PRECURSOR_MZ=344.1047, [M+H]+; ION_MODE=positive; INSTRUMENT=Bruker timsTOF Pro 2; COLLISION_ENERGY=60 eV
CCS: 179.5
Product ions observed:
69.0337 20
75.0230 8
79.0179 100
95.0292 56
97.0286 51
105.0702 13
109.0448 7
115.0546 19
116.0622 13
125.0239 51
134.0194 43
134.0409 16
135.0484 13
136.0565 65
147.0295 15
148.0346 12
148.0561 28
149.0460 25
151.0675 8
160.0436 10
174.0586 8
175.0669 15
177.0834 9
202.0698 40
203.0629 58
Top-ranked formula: C17H14FN3O4. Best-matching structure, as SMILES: Cc1c(C(=O)NCc2ccc(C(=O)O)o2)cnn1-c1ccc(F)cc1.
